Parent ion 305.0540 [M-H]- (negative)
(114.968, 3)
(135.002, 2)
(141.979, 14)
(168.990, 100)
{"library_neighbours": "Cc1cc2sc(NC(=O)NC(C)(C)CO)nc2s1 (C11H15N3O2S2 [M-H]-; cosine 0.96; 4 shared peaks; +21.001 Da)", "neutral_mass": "306.0609", "candidate_formulas": "C13H14N4OS2 (+1.2 ppm), C11H21Cl2FO2S (-3.5 ppm), C8H15FO11 (+4.7 ppm), C11H11N6O3P (-5.7 ppm), C7H16F2N4O3S2 (-6.2 ppm); 75 CHNOPSFCl formulas within 10 ppm", "formula": "C13H14N4OS2", "fragments": "168.990 C6H5N2S2-, 141.979 C5H4NS2-", "smiles": "C1CC1N(CCC#N)C(=O)Nc1nc2sc(C)cc2s1", "instrument": "Bruker timsTOF Pro 2", "collision_energy": "stepped 20/40/60 eV", "ccs": "174.9"}
